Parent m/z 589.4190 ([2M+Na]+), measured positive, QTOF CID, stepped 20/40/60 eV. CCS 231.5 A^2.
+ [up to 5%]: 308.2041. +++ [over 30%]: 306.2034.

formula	C16H29NO3
rdbe	3
